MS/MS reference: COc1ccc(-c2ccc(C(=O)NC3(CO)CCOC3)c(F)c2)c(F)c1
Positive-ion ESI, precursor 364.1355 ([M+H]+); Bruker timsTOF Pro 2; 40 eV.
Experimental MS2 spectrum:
204.038, Intensität 0.05 = C12H6F2O+ | 219.062, Intensität 0.05 = C13H9F2O+ |
232.033, Intensität 0.03 = C13H6F2O2+ | 246.073, Intensität 0.03 = C14H10F2NO+ |
247.057, Intensität 1.00 = C14H9F2O2+
CCS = 186.6
